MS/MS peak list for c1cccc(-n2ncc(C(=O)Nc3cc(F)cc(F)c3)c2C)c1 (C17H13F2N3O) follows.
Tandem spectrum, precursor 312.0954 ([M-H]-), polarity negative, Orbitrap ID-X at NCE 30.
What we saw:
strong (>30%): 157.0763
medium (5-30%): 312.0942 64.0187 128.0310
weak (<5%): 92.0500
